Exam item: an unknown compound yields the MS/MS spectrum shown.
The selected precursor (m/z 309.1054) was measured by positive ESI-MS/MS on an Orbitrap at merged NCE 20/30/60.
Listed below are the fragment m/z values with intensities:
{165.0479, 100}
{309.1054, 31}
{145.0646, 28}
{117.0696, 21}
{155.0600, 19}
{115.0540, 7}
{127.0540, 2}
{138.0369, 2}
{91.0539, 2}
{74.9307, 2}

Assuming [M+H]+, subtracting the adduct gives 309.1054 - 1.0073 = 308.0981 Da for the neutral.
Taking C18H16N2OS from the 26 candidates at 5 ppm (-0.7 ppm error, RDBE 12).
Taking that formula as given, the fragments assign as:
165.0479 C8H9N2S+, loss of C10H8O
145.0646 C10H9O+, loss of C8H8N2S
117.0696 C9H9+, loss of C9H8N2OS
115.0540 C9H7+, loss of C9H10N2OS
Matched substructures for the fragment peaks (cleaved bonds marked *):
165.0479 *Nc1nc2ccc(C)cc2s1
145.0646 *C(=O)C1CC1c1ccccc1
117.0696 *C1CC1c1ccccc1
115.0540 *C1CC1c1ccccc1
Identified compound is N-(6-Methyl-1,3-benzothiazol-2-yl)-2-phenylcyclopropanecarboxamide; C18H16N2OS; Cc1ccc2nc(NC(=O)C3CC3c3ccccc3)sc2c1
